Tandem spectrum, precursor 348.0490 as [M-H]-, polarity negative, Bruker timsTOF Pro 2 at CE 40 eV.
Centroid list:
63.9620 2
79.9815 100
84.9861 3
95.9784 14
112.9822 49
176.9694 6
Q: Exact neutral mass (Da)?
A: 349.0555
Q: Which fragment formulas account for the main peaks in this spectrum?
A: 95.9784 C3N2S-; 79.9815 H2NO2S-
Q: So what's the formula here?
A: C15H15N3O3S2
Q: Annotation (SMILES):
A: c1(NCc2c(OC)ccc3ccccc23)ncc(S(N)(=O)=O)s1
